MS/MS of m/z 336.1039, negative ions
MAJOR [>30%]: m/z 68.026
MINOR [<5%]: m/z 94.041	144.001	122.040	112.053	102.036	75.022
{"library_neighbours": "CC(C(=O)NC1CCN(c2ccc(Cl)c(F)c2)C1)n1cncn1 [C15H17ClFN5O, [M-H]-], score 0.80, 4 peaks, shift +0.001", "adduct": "[M-H]-", "candidate_formulas": "C15H17ClFN5O (+1.8 ppm), C11H19N3O9 (-2.8 ppm), C18H16ClN5 (+5.2 ppm); 66 CHNOPSFCl formulas within 10 ppm", "formula": "C15H17ClFN5O", "groups": "amide; aniline nitrogen; benzene ring; pyrrolidine; aryl fluoride; aryl chloride", "name": "N-[1-(3-chloro-4-fluorophenyl)pyrrolidin-3-yl]-2-(1H-1,2,4-triazol-1-yl)propanamide", "smiles": "CC(C(=O)NC1CCN(c2ccc(F)c(Cl)c2)C1)n1cncn1", "instrument": "Bruker timsTOF Pro 2", "collision_energy": "60 eV", "ccs": "181.0"}
